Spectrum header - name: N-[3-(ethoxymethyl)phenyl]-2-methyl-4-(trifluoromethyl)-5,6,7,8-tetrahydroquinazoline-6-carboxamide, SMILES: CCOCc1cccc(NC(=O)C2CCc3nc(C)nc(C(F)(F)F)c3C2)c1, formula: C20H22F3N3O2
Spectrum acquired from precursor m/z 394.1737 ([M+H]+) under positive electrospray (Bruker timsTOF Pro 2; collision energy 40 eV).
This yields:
- MAJOR (> 30 %): 215.080
- MODERATE (5–30 %): 348.133 [C18H17F3N3O+]	106.066 [C7H8N+]	213.065	134.061	241.060 [C11H8F3N2O+]	195.074
- MINOR (≤ 5 %): 328.128	91.055	118.066	280.125	320.138 [C17H17F3N3+]	108.081	79.055	303.112	174.053 [C8H7F3N+]
CCS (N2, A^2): 196.5
